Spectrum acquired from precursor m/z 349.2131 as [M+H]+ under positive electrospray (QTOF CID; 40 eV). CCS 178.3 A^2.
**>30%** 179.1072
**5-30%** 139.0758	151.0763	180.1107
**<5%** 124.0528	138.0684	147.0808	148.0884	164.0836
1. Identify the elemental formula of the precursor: C19H29N2O4+
2. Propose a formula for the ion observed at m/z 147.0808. C10H11O+
3. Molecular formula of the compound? C19H28N2O4
4. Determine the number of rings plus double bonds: 7
5. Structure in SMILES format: c1(C(C)(C)C(=O)NC2CCC(=O)NC2(C)C)ccc(OC)c(OC)c1
